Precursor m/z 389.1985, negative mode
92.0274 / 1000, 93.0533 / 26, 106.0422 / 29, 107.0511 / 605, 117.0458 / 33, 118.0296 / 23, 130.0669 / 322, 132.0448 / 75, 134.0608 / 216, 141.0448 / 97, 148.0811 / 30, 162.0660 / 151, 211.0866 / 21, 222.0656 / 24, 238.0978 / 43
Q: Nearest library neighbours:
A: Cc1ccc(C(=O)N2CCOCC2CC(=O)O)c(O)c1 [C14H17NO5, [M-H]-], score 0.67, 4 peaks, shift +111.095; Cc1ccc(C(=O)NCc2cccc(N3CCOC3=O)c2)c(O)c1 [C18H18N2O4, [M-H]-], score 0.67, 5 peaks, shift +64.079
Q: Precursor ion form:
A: [M-H]-
Q: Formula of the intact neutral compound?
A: C23H26N4O2
Q: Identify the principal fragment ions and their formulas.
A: 134.0608 C8H8NO-, 130.0669 C9H8N-, 107.0511 C7H7O-
Q: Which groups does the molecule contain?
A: methoxy, urea, benzene ring, pyrazole
Q: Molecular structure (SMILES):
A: COc1cccc(CN(C)C(=O)Nc2c(C)c(C3CC3)nn2-c2ccccc2)c1
Q: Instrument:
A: Bruker timsTOF Pro 2
Q: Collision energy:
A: 60 eV
Q: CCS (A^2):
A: 200.7
